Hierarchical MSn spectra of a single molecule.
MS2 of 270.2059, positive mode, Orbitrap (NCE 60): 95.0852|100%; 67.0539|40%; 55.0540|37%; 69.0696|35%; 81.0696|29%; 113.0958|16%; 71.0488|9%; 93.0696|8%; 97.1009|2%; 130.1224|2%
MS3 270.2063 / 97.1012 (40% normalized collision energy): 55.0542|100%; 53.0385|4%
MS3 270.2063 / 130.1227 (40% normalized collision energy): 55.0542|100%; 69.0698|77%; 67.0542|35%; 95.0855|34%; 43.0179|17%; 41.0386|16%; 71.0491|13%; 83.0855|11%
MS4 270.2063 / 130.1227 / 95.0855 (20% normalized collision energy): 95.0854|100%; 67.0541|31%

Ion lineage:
C15H28NO3+, minus C8H15NO3 gives C7H13+
C15H28NO3+, minus C8H12O2 gives C7H16NO+, minus H5NO gives C7H11+
ADDUCT: [M+H]+
FORMULA: C15H27NO3
SMILES: C1CCCCC1(O)CC(=O)NC(C)C1CCOCC1
